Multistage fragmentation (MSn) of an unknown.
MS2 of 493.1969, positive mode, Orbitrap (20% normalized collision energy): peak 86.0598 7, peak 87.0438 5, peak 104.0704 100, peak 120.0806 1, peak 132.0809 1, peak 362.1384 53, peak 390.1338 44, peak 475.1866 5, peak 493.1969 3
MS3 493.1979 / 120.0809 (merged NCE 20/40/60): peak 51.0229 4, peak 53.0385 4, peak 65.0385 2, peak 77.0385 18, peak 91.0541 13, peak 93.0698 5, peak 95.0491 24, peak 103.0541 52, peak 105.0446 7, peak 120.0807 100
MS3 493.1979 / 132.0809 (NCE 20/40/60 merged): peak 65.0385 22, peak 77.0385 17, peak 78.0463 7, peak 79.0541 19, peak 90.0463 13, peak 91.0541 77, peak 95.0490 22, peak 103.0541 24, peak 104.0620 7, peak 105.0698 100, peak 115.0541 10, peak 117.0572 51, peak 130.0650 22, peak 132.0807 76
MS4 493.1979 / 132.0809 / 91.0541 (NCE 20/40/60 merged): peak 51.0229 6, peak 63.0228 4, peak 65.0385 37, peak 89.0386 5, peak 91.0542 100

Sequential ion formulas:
C27H29N2O7+, minus C19H19NO7 gives C8H10N+
C27H29N2O7+, minus C18H19NO7 gives C9H10N+, minus C2H3N gives C7H7+
- Precursor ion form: [M+H]+
- Chemical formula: C27H28N2O7
- Elucidated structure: O=C(O)CCCNC(=O)C(Cc1ccccc1)NC(=O)COc1ccc2c3c(c(=O)oc2c1)CCC3
